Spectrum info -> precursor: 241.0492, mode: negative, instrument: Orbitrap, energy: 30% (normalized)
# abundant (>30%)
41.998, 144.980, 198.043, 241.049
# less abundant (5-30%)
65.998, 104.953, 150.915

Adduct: [M-H]-
Formula: C9H11ClN4O2
Rdbe: 6
Name: Tipiracil
Smiles: N=C1CCCN1Cc1nc(O)nc(O)c1Cl
